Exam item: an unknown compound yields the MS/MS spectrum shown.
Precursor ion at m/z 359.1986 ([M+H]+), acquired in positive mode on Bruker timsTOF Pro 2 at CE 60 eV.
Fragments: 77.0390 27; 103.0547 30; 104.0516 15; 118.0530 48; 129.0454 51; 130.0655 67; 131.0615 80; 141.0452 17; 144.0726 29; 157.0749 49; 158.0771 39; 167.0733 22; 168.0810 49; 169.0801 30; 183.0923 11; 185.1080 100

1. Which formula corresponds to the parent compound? C21H22N6
2. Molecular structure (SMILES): c1(-c2n[nH]cc2CNC2CCCN(c3ccccc3C#N)C2)cccnc1
